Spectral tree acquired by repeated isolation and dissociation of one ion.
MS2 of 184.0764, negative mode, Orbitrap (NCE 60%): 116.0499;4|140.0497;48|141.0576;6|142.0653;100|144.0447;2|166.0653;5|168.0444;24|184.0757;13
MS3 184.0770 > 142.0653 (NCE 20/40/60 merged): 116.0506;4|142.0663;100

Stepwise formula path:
C12H10NO- -(C2H2O)-> C10H8N-
1. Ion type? [M-H]-
2. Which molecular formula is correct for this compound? C12H11NO
3. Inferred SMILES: CC(=O)C=Cc1c[nH]c2ccccc12
